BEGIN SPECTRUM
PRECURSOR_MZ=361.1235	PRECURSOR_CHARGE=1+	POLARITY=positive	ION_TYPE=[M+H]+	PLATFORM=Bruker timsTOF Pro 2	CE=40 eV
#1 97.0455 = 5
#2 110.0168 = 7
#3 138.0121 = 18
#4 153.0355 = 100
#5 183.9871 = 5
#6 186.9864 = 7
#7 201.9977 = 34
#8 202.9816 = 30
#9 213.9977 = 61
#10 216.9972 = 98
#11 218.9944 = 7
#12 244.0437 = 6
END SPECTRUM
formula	C15H21FN2O5S
smiles	CCN(CC(=O)NC(C)C)S(=O)(=O)c1cccc(F)c1C(=O)OC
